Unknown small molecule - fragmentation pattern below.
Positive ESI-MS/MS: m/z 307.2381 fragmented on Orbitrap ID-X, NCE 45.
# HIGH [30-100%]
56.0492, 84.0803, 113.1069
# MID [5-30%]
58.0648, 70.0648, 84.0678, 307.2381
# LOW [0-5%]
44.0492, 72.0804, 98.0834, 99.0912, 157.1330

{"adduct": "[M+H]+", "formula": "C18H30N2O2", "rdbe": "5", "smiles": "Cc1ccc(C(C)C)c(OCCOCCN2CCNCC2)c1"}
